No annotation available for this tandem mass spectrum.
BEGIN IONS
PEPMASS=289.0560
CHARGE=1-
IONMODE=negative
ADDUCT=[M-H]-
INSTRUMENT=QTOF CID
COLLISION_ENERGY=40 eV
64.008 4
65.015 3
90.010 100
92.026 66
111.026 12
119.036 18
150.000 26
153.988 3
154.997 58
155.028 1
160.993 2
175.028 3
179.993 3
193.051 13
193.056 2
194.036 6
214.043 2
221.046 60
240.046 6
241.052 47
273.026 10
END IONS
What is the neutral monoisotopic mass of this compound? 290.0638
What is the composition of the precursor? C13H10FN4OS-
Key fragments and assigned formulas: 273.026 C12H6FN4OS-; 154.997 C7H4FOS-; 119.036 C5H3N4-
Calculated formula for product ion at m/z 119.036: C5H3N4-
Which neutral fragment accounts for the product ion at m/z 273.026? CH4
Proposed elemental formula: C13H11FN4OS
rdbe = 10
Present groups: methoxy; aniline nitrogen; nitrile; thioether; benzene ring; pyrimidine; aryl fluoride
Elucidated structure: COc1ccc(CSc2ncc(C#N)c(N)n2)cc1F
Putative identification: 4-amino-2-{[(3-fluoro-4-methoxyphenyl)methyl]sulfanyl}pyrimidine-5-carbonitrile
